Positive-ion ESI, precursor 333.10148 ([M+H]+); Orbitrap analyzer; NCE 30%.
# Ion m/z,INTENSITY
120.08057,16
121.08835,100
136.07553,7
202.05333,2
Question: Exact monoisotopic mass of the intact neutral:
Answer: 332.0943
Question: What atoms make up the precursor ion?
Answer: C15H17N4O3S+
Question: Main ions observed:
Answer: 121.08835 C8H11N+, 120.08057 C8H10N+
Question: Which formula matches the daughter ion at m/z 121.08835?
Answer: C8H11N+
Question: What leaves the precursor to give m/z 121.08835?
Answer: C7H6N3O3S
Question: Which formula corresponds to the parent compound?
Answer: C15H16N4O3S
Question: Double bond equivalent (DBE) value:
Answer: 10
Question: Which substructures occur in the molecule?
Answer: aniline nitrogen, sulfonamide, benzene ring
Question: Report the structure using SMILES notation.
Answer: Cc1ccc(NS(=O)(=O)c2cc3c(=O)n(C)ncn3c2)cc1C
Question: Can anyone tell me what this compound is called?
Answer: N-(3,4-DIMETHYLPHENYL)-2-METHYL-1-OXO-1H,2H-PYRROLO[1,2-D][1,2,4]TRIAZINE-7-SULFONAMIDE
